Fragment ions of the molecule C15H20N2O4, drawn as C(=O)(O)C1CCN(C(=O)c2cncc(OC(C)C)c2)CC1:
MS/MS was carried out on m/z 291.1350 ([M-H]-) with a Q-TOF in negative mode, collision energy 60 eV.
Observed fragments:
mass_to_charge: 93.023; height: 100
mass_to_charge: 107.038; height: 8
mass_to_charge: 120.044; height: 2
mass_to_charge: 136.077; height: 4
mass_to_charge: 144.045; height: 3
mass_to_charge: 146.024; height: 6
mass_to_charge: 146.061; height: 4
mass_to_charge: 147.020; height: 5
mass_to_charge: 147.034; height: 5
mass_to_charge: 148.040; height: 4
mass_to_charge: 149.035; height: 11
mass_to_charge: 159.032; height: 18
mass_to_charge: 160.040; height: 14
mass_to_charge: 161.036; height: 10
mass_to_charge: 162.055; height: 3
mass_to_charge: 172.042; height: 3
mass_to_charge: 174.055; height: 57
mass_to_charge: 201.067; height: 8
mass_to_charge: 203.083; height: 73
mass_to_charge: 205.098; height: 17
Ion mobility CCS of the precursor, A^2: 169.0
